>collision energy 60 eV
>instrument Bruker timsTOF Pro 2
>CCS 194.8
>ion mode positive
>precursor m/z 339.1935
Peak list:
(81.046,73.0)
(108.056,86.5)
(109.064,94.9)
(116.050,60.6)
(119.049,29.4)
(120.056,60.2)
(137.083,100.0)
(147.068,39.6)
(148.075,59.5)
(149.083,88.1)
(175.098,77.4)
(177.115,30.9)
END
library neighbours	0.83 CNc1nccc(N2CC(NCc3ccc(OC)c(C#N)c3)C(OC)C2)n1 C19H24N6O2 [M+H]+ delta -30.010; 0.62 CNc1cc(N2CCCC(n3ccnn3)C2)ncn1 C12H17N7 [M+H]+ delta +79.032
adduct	[M+H]+
neutral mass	338.1855
formula	C18H22N6O
fragments	175.098 C9H11N4+; 149.083 C7H9N4+; 137.083 C6H9N4+; 108.056 C5H6N3+; 81.046 C4H5N2+
groups	methoxy; secondary amine; nitrile; benzene ring; pyrrolidine; pyrimidine
smiles	CNc1nccc(N2CC(NCc3ccc(C#N)cc3)C(OC)C2)n1
